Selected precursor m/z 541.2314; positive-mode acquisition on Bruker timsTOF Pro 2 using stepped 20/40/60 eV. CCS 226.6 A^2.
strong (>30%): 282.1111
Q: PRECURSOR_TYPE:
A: [2M+Na]+
Q: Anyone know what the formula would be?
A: C15H17NO3
